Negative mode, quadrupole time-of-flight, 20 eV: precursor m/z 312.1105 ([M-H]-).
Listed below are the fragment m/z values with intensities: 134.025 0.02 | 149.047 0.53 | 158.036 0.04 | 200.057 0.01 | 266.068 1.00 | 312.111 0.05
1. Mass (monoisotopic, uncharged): 313.1175
2. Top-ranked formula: C15H15N5O3
3. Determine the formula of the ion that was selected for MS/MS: C15H14N5O3-
4. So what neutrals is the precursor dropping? C2H6O (ethanol) to 266.068
5. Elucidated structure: CCOC(=O)Nc1ccc(Oc2cc(C)nc3ncnn23)cc1
